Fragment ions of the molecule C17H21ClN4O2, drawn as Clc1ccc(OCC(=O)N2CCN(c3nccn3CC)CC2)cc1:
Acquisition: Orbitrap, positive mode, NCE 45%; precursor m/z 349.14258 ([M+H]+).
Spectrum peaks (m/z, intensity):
> 96.06770 8 <C5H8N2+>
> 112.08646 4 <C5H10N3+>
> 122.07085 8 <C6H8N3+>
> 124.08649 100 <C6H10N3+>
> 137.09442 10 <C7H11N3+>
> 138.10225 10 <C7H12N3+>
> 181.14467 21 <C9H17N4+>
> 349.14331 7
